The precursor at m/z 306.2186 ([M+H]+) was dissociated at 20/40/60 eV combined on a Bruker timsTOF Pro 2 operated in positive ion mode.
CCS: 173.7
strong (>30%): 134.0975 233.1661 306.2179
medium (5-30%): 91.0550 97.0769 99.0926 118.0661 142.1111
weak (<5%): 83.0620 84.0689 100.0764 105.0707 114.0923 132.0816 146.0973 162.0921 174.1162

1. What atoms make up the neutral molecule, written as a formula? C17H27N3O2
2. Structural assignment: COCCN1CCN(C(C(=O)N(C)C)c2ccccc2)CC1
